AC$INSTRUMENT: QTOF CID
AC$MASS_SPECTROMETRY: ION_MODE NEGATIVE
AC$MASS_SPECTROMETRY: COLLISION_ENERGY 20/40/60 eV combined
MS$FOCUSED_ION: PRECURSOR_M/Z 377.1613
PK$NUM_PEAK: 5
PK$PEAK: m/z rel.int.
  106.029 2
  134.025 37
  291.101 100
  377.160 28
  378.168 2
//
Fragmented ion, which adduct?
[M-H]-
Molecular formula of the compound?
C21H22N4O3
Give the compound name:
N-{4-[(ethylcarbamoyl)methoxy]phenyl}-2,3-dimethylquinoxaline-6-carboxamide
2D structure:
CCNC(=O)COc1ccc(NC(=O)c2ccc3nc(C)c(C)nc3c2)cc1
